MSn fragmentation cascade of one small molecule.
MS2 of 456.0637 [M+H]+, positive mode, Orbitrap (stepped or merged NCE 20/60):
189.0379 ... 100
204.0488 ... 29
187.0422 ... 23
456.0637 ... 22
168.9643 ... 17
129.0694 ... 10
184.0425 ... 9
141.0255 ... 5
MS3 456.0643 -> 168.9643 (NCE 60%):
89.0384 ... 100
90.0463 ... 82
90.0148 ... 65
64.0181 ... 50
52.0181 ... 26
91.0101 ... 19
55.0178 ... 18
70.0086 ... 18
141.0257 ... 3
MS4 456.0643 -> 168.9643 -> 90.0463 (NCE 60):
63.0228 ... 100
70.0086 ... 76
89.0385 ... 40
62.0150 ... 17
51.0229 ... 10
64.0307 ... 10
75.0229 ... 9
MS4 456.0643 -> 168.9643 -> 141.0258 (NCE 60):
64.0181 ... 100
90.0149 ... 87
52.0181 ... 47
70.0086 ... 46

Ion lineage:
C18H18BrF3N5O+ -(C11H12F3N5O)-> C7H6Br+
FORMULA	C18H17BrF3N5O
SMILES	FC(F)(F)c1nnc2ccc(NCC3(c4cccc(Br)c4)CCOCC3)nn12
